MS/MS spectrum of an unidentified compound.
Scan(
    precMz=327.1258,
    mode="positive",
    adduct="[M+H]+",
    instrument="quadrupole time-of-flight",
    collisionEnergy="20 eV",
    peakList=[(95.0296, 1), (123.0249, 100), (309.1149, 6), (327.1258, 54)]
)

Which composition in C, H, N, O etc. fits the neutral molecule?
C17H15FN4O2
What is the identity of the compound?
4-fluoro-N-{3-[2-(1H-1,2,4-triazol-1-yl)ethoxy]phenyl}benzamide
Structure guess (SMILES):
c1ccc(OCCn2cncn2)cc1NC(=O)c1ccc(F)cc1
